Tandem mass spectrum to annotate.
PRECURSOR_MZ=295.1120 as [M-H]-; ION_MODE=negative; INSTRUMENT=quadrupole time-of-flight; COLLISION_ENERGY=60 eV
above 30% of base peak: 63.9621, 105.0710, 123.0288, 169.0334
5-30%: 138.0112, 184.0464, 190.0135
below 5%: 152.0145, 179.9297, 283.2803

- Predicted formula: C14H20N2O3S
- Substructures: lactam; sulfonamide; benzene ring
- Structural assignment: Cc1ccc(C)c(S(=O)(=O)NC2C(=O)NCC2(C)C)c1
